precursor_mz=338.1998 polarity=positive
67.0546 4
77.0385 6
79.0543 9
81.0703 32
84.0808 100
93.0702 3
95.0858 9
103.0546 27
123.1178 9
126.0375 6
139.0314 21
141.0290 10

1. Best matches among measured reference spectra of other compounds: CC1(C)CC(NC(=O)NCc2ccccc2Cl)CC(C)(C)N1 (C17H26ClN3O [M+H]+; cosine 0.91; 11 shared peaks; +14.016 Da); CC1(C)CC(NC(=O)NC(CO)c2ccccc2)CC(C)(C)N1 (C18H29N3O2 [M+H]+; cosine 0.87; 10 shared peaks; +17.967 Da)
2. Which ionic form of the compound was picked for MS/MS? [M+H]+
3. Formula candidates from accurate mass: C15H31NO5S (+0.7 ppm), C18H28ClN3O (+1.3 ppm), C17H28N3O2P (+1.8 ppm), C11H24F5N5O (+7.2 ppm), C19H31NS2 (+8.1 ppm); 23 CHNOPSFCl formulas within 10 ppm
4. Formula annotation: C18H28ClN3O
5. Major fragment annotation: 139.0314 C8H8Cl+; 123.1178 C9H15+; 103.0546 C8H7+; 95.0858 C7H11+; 84.0808 C5H10N+; 81.0703 C6H9+; 79.0543 C6H7+; 77.0385 C6H5+
6. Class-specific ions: 84.0808 = tetrahydropyridinium (piperidine type), 77.0385 = phenyl
7. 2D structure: CC1(C)CC(NC(=O)NCCc2ccccc2Cl)CC(C)(C)N1
8. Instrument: Bruker timsTOF Pro 2
9. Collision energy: 60 eV
10. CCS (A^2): 178.1
